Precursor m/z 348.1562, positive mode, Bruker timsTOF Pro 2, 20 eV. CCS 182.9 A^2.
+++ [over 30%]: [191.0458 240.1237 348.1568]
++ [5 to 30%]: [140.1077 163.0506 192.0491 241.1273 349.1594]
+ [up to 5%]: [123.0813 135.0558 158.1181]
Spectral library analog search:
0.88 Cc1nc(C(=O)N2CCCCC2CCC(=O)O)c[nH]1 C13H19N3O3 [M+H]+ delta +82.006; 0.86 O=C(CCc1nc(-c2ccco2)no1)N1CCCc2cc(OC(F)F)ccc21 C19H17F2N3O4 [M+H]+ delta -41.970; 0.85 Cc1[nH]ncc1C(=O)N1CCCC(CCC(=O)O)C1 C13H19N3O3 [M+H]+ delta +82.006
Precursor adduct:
[M+H]+
What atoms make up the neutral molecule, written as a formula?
C17H21N3O5
Looking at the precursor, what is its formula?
C17H22N3O5+
Moieties:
carboxylic acid, amide, piperidine, furan
Proposed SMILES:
O=C(O)CCC1CCCN(C(=O)CCc2nc(-c3ccoc3)no2)C1
